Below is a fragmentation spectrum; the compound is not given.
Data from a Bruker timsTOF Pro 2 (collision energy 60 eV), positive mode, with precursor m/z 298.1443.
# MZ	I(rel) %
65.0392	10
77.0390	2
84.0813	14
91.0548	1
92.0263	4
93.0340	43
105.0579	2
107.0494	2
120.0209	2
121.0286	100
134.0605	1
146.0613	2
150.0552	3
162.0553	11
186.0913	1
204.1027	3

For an [M+H]+ ion, the uncharged species has mass 298.1443 - 1.0073 = 297.1370 Da.
26 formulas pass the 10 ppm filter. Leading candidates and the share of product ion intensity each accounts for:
C18H19NO3 +1.8 ppm, 99%
C15H20FNO4 -2.1 ppm, 99%
C12H20N5O2P +5.3 ppm, 100%
C11H16FN7O2 +7.0 ppm, 100%
Fragment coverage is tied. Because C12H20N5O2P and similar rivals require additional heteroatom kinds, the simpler C18H19NO3 is chosen (+1.8 ppm; RDBE 10).
So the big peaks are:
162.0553 C9H8NO2+, loss of C9H12O
121.0286 C7H5O2+, loss of C11H15NO
93.0340 C6H5O+, loss of C12H15NO2
92.0263 C6H4O+, loss of C12H16NO2
84.0813 C5H10N+, loss of C13H10O3; tetrahydropyridinium (piperidine type)
65.0392 C5H5+, loss of C13H15NO3
Product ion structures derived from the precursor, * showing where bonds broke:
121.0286 *C(=O)c1ccccc1O
84.0813 *C1CCN(*)CC1
The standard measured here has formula C18H19NO3 and structure O=C(c1ccccc1O)N1CCC(Oc2ccccc2)CC1.
